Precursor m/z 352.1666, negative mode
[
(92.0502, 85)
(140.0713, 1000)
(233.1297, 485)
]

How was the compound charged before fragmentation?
[M-H]-
Determine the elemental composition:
C20H23N3O3
Major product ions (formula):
233.1297 C13H17N2O2-, 140.0713 C7H10NO2-, 92.0502 C6H6N-
Output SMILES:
O=C(Nc1ccccc1)NC1CCCC(OC(=O)Nc2ccccc2)C1
Which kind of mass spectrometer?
Orbitrap ID-X
CE:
NCE 20%
